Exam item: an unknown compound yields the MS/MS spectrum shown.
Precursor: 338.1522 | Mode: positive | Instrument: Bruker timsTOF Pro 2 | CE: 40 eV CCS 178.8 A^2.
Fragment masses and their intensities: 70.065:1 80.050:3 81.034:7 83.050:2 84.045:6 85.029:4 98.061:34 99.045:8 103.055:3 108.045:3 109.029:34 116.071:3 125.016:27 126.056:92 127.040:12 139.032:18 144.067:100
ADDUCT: [M+H]+
NEUTRAL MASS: 337.1445
PRECURSOR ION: C18H25ClNO3+
FRAGMENTS: 144.067 C6H10NO3+, 126.056 C6H8NO2+, 125.016 C7H6Cl+, 109.029 C6H5O2+, 98.061 C5H8NO+
DIAGNOSTIC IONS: 125.016 = chlorobenzyl
FORMULA: C18H24ClNO3
RDBE: 7
GROUPS: lactone; amide; benzene ring; aryl chloride
SMILES: CC(C)C(C)(Cc1ccc(Cl)cc1)NC(=O)CC1COC(=O)C1
